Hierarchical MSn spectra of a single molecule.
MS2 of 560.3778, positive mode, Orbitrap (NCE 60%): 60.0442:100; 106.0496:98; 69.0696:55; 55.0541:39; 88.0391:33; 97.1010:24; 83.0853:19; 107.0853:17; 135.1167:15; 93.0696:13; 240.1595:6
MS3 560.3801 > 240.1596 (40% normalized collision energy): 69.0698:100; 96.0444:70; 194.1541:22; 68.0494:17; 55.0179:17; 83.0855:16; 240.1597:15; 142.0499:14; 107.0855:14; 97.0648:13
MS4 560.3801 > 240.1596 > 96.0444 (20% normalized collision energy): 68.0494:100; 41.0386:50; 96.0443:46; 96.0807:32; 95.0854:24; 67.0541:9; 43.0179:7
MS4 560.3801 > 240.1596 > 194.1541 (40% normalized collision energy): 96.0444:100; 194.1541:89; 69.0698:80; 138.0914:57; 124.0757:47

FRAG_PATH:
C29H54NO9+ -(C16H32O6)-> C13H22NO3+ -(C8H16O2)-> C5H6NO+
C29H54NO9+ -(C16H32O6)-> C13H22NO3+ -(CH2O2)-> C12H20NO+
Q: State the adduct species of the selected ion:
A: [M+H]+
Q: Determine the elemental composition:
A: C29H53NO9
Q: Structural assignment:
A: CC(C)CCCCC(CC(=O)NC(CO)C(=O)O)OC(=O)CC(CCC(C)C)OC(=O)CC(O)CCC(C)C
